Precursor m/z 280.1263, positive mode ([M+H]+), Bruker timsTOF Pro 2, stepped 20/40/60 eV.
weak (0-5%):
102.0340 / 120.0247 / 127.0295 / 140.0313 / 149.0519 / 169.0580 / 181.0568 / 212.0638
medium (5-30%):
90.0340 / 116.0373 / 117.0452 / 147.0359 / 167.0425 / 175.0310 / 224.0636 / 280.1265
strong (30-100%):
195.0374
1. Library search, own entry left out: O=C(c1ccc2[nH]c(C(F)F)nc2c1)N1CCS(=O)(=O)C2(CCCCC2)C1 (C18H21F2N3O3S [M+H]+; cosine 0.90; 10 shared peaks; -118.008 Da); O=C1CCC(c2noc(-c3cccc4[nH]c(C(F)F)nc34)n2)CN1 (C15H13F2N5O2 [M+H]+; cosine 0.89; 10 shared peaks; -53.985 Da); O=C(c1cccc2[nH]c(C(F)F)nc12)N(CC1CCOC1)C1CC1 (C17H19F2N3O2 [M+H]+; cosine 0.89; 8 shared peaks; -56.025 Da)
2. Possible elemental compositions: C9H13N9O2 (-0.7 ppm), C14H15F2N3O (+2.5 ppm), C17H14FN3 (+6.6 ppm); 19 CHNOPSFCl formulas within 10 ppm
3. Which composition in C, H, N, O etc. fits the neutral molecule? C14H15F2N3O
4. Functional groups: amide; benzene ring; imidazole
5. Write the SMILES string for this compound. CCC1CCN1C(=O)c1ccc2[nH]c(C(F)F)nc2c1
